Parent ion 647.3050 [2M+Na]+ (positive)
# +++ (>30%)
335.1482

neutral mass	312.1586
formula	C17H20N4O2
fragments	335.1482 C17H20N4NaO2+
rdbe	10
instrument	Bruker timsTOF Pro 2
collision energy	20 eV
ccs	261.8
